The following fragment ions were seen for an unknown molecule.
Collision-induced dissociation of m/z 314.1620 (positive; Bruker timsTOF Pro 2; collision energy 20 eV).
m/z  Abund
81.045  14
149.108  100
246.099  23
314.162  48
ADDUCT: [M+H]+
FORMULA: C16H19N5O2
SMILES: CCn1cc(C#N)c(=O)n(Cc2ccn(C3CCCC3)n2)c1=O
